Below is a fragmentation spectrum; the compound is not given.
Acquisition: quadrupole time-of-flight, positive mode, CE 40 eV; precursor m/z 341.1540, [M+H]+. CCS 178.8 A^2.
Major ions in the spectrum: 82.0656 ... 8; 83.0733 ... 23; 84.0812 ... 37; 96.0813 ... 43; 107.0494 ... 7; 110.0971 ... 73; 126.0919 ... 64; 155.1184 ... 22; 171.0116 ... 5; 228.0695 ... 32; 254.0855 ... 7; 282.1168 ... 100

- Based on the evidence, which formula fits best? C16H24N2O4S
- Annotated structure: COc1cccc(S(=O)(=O)CCN2CCCC(NC(C)=O)C2)c1
